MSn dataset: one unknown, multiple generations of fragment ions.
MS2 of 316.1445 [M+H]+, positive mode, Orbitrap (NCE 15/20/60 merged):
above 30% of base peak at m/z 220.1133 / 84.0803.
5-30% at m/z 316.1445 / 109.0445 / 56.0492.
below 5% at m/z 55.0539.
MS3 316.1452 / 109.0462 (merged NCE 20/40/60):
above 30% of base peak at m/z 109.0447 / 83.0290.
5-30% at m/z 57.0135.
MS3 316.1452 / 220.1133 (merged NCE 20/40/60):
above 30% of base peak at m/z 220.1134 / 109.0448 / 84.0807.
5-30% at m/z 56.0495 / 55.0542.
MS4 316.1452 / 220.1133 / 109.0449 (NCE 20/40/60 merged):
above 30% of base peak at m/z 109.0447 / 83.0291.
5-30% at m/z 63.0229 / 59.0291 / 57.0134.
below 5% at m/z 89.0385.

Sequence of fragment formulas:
C17H19FN3O2+, minus C4H4N2O gives C13H15FNO+, minus C6H9NO gives C7H6F+
Predicted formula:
C17H18FN3O2
SMILES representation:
C1CC(Oc2cnccn2)CN(C(=O)Cc2ccc(F)cc2)C1
